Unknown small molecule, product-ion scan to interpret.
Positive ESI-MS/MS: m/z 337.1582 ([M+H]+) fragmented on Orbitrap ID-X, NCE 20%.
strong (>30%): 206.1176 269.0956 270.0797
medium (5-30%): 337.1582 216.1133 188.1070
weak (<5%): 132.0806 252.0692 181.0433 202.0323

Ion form [M+H]+; neutral M computed as 337.1582 - 1.0073 = 336.1509.
5 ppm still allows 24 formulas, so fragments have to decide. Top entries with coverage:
C17H24N2O3S +0.5 ppm, 72%
C10H24N8OS2 -1.6 ppm, 68%
C11H25N6O2PS +3.5 ppm, 48%
Since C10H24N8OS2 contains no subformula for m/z 188.1070, and C17H24N2O3S yields C12H14NO+, the latter is preferred.
Most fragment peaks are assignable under C17H24N2O3S, so it is kept (+0.5 ppm, RDBE 7).
Candidate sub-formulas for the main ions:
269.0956 C12H17N2O3S+, loss of C5H8
252.0692 C12H14NO3S+, loss of C5H11N
188.1070 C12H14NO+, loss of C5H11NO2S
132.0806 C9H10N+, loss of C8H15NO3S
Fragment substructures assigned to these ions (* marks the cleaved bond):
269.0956 *NS(=O)(=O)c1cc2c(cc1C)CCN2C(=O)CC
252.0692 *S(=O)(=O)c1cc2c(cc1C)CCN2C(=O)CC
188.1070 *c1cc2c(cc1C)CCN2C(=O)CC
132.0806 *c1cc2c(cc1C)CCN2*
Final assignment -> N-CYCLOPENTYL-5-METHYL-1-PROPANOYL-2,3-DIHYDRO-1H-INDOLE-6-SULFONAMIDE, C17H24N2O3S, CCC(=O)N1CCc2cc(C)c(S(=O)(=O)NC3CCCC3)cc21
